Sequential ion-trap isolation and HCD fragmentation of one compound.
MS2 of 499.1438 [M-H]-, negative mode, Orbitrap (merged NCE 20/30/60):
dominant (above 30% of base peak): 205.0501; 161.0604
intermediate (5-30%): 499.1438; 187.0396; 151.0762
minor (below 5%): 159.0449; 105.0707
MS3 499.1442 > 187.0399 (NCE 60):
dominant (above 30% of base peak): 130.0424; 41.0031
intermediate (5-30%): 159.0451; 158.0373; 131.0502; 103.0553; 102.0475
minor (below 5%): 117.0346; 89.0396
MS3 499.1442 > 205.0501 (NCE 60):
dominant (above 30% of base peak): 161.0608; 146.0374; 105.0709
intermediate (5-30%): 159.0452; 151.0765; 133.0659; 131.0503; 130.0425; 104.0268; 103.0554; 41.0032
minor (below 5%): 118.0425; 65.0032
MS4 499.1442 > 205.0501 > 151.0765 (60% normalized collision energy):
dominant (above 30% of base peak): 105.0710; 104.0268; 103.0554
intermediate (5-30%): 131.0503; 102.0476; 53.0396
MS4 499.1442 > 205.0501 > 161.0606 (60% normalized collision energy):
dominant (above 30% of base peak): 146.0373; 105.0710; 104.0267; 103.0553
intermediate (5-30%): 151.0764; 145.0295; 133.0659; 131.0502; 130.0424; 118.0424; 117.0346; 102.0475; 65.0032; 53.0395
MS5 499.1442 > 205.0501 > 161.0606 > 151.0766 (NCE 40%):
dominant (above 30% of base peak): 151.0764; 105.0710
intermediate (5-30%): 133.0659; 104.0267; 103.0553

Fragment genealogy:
C22H27O13- -(C11H20O10)-> C11H7O3-
C22H27O13- -(C11H18O9)-> C11H9O4- -(CO2)-> C10H9O2-
1. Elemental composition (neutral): C22H28O13
2. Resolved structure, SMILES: O=C(O)CCc1cc2ccoc2cc1OC1OC(COC2OCC(O)(CO)C2O)C(O)C(O)C1O
